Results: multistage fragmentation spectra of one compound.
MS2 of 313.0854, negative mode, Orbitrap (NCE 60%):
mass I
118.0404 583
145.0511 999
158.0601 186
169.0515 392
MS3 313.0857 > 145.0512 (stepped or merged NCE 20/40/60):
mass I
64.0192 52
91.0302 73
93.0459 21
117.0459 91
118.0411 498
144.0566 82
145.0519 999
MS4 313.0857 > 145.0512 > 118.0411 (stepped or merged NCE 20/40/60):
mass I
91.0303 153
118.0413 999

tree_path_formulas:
C16H14ClN4O- -(C9H9ClO)-> C7H5N4- -(CHN)-> C6H4N3-
adduct: [M-H]-
formula: C16H15ClN4O
smiles: COC(CNc1ncnc2ncccc12)c1ccccc1Cl
